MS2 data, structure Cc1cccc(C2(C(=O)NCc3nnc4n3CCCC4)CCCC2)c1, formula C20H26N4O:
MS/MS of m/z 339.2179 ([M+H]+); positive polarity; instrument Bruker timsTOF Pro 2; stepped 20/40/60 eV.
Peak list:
**above 30% of base peak** 105.070 [C8H9+] / 153.114 [C7H13N4+] / 339.219 [C20H27N4O+]
**5-30%** 124.087 [C6H10N3+] / 136.087 [C7H10N3+] / 159.117 [C12H15+]
CCS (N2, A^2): 184.6
